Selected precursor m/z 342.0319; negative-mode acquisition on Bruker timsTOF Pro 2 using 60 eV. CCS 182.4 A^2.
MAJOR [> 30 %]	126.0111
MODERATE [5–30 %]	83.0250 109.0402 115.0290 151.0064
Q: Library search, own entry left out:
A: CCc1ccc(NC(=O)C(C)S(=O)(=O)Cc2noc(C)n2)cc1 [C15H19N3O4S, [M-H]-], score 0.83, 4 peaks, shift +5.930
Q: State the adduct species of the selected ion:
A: [M-H]-
Q: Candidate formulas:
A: C13H14ClN3O4S (-0.5 ppm), C8H17ClF2NO7P (-2.2 ppm), C19H9N3O2S (-6.9 ppm); 112 CHNOPSFCl formulas within 10 ppm
Q: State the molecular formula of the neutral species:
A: C13H14ClN3O4S
Q: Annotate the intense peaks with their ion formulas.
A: 126.0111 C6H5ClN-; 83.0250 C3H3N2O-
Q: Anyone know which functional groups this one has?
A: amide, sulfone, benzene ring, aryl chloride
Q: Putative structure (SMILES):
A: Cc1nc(CS(=O)(=O)C(C)C(=O)Nc2ccc(Cl)cc2)no1
Q: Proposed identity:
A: N-(4-chlorophenyl)-2-[(5-methyl-1,2,4-oxadiazol-3-yl)methanesulfonyl]propanamide
